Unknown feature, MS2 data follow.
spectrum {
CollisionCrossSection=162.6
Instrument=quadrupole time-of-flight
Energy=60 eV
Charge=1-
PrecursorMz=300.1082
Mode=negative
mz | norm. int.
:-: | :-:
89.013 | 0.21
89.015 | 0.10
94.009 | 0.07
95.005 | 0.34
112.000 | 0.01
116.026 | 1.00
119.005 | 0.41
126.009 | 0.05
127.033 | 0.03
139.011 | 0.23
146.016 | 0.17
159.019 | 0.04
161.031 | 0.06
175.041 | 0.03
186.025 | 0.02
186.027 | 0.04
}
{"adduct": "[M-H]-", "formula": "C12H14F3N5O", "name": "3-(propan-2-yl)-1-{[6-(trifluoromethyl)-[1,2,4]triazolo[4,3-a]pyridin-3-yl]methyl}urea", "smiles": "O=C(NCc1nnc2ccc(C(F)(F)F)cn12)NC(C)C"}
